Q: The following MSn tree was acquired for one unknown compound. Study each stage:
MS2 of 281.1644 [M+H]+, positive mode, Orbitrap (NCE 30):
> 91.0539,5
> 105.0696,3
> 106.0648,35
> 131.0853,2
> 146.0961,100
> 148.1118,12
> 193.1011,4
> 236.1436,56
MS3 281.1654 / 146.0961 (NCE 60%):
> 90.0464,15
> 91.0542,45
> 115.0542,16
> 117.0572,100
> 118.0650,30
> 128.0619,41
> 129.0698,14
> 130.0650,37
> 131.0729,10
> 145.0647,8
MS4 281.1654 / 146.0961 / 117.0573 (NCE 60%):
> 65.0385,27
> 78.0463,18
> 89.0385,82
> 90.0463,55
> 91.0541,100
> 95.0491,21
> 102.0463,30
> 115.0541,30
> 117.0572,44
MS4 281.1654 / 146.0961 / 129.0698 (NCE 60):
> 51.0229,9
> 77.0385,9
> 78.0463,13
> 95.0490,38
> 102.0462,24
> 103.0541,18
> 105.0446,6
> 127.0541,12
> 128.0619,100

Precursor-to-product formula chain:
C18H21N2O+, minus C8H9NO gives C10H12N+, minus C2H5 gives C8H7N+
C18H21N2O+, minus C8H9NO gives C10H12N+, minus H3N gives C10H9+
Which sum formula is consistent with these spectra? C18H20N2O. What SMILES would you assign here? NC(C(=O)N1CCCc2ccccc2C1)c1ccccc1.
